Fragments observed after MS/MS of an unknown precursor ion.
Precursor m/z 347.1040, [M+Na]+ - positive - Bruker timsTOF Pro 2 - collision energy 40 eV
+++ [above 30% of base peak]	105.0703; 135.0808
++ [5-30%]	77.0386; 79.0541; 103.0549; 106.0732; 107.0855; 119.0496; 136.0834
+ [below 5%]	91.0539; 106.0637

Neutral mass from [M+Na]+: 347.1040 - 22.9892 = 324.1148 Da.
Mass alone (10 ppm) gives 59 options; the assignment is C15H20N2O4S, error +1.2 ppm, RDBE 7.
Formulas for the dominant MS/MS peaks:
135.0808 C9H11O+, loss of C6H9N2NaO3S
107.0855 C8H11+, loss of C7H9N2NaO4S
105.0703 C8H9+, loss of C7H11N2NaO4S
79.0541 C6H7+, loss of C9H13N2NaO4S
77.0386 C6H5+, loss of C9H15N2NaO4S; phenyl
Here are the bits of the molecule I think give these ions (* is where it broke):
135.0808 *Cc1cc(C)ccc1OC
107.0855 *Cc1cc(C)ccc1*
105.0703 *Cc1cc(C)ccc1*
Verdict: COc1ccc(C)cc1CS(=O)(=O)Cc1nnc(C(C)C)o1 (formula C15H20N2O4S).
